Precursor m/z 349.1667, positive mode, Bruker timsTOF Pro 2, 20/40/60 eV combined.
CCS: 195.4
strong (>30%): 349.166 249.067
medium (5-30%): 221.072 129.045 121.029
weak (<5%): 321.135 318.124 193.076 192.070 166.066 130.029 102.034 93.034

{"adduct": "[M+H]+", "neutral_mass": "348.1586", "precursor_ion": "C20H21N4O2+", "fragments": "249.067 C15H9N2O2+; 221.072 C14H9N2O+; 129.045 C8H5N2+", "formula": "C20H20N4O2", "rdbe": "13", "groups": "amide, secondary amine, benzene ring, pyrrolidine, pyrimidine", "smiles": "c1(=O)c2ccccc2ncn1-c1ccc(C(=O)N2CCC(NC)C2)cc1"}
